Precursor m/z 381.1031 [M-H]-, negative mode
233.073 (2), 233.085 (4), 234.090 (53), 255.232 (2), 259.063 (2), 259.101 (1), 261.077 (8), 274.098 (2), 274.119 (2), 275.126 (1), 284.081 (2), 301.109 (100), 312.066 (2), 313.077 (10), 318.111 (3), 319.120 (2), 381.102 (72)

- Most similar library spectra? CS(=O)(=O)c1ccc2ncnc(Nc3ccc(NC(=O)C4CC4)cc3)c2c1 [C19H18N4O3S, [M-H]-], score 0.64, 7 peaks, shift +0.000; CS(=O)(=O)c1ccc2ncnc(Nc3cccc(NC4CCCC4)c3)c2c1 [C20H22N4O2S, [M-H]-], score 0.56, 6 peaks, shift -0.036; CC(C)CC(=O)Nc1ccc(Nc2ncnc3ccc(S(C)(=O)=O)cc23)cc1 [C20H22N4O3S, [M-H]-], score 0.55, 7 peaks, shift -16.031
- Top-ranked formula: C19H18N4O3S
- Translate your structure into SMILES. N(c1cccc(NC(=O)C2CC2)c1)c1ncnc2ccc(S(C)(=O)=O)cc12
- Instrument: Bruker timsTOF Pro 2
- Energy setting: 40 eV
- Collision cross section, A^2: 202.2
